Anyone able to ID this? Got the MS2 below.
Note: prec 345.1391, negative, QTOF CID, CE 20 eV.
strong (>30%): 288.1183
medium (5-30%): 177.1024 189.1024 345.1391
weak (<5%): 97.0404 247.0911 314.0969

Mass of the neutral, [M-H]- basis: 345.1391 + 1.0073 = 346.1464 Da
Mass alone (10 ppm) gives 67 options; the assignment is C17H22N4O2S, error +0.1 ppm, RDBE 9.
Interpreting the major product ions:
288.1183 C15H18N3OS-, loss of C2H3NO
189.1024 C11H13N2O-, loss of C6H8N2OS
177.1024 C10H13N2O-, loss of C7H8N2OS
Substructures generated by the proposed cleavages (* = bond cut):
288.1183 *Cc1nc(CNc2ccc(C(=O)NCC)cc2C)cs1
189.1024 *CNc1ccc(C(=O)NCC)cc1C
177.1024 *Nc1ccc(C(=O)NCC)cc1C
In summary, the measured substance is CCNC(=O)c1ccc(NCc2csc(CC(=O)NC)n2)c(C)c1, of composition C17H22N4O2S.
